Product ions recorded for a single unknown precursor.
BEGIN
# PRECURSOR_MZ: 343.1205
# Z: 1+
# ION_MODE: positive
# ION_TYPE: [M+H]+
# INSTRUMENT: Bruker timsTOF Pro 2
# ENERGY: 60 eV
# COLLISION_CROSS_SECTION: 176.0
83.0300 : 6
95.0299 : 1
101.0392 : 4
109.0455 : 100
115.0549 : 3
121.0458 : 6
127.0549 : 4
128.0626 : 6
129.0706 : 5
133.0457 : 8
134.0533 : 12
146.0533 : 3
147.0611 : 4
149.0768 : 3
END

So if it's [M+H]+, the molecule itself is 343.1205 - 1.0073 = 342.1132 Da.
Mass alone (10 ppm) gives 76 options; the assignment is C17H15FN4O3, error +1.2 ppm, RDBE 12.
Explaining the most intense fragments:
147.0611 C10H8F+, loss of C7H8N4O3
134.0533 C9H7F+, loss of C8H9N4O3
133.0457 C9H6F+, loss of C8H10N4O3
121.0458 C8H6F+, loss of C9H10N4O3
109.0455 C7H6F+, loss of C10H10N4O3; fluorobenzyl
We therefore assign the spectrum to Cn1cc(-c2noc(C3(Cc4ccc(F)cc4)CC3)n2)c(=O)[nH]c1=O, a compound of formula C17H15FN4O3.
